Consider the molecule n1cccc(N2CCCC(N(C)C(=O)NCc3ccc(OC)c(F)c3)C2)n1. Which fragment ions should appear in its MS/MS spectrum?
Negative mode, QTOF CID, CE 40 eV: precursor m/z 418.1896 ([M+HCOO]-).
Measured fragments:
191.1302 100 C10H15N4-
211.0897 42 C10H12FN2O2-
125.0403 42 C7H6FO-
315.1623 30
94.0403 27 C4H4N3-
164.0520 19 C9H7FNO-
108.0567 15 C5H6N3-
165.0234 12
180.0480 10 C9H7FNO2-
154.0686 7 C8H9FNO-
300.1451 5
162.1062 4
136.0217 4 C7H3FNO-
120.0575 4
178.0517 4
220.1079 4
